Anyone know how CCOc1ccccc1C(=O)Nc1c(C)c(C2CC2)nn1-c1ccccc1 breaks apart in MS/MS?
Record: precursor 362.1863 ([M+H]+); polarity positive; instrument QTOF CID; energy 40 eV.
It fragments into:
strong (>30%): 121.0292 121.0656 149.0605
medium (5-30%): 93.0705 103.0548 131.0498 215.1196 362.1859
